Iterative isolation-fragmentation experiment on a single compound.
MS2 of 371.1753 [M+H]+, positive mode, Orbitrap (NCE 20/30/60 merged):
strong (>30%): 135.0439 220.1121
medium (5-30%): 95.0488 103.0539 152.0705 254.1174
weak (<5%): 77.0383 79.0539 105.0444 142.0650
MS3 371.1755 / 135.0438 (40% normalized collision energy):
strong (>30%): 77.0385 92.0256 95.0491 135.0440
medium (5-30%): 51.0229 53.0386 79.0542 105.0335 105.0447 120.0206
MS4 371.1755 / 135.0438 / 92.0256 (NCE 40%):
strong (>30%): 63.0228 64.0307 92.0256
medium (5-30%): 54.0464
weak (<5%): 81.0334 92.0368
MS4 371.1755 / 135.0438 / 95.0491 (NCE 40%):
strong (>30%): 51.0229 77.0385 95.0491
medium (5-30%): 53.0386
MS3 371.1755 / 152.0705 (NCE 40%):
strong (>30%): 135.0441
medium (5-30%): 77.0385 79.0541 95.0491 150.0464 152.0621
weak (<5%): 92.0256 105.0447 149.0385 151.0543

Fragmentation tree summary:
C24H23N2O2+, minus C16H16N2 gives C8H7O2+, minus C2H3O gives C6H4O+
C24H23N2O2+, minus C16H16N2 gives C8H7O2+, minus C2O gives C6H7O+
C24H23N2O2+, minus C16H13N gives C8H10NO2+
FORMULA	C24H22N2O2
SMILES	COc1ccccc1C(=O)NCC(c1ccccc1)c1c[nH]c2ccccc12
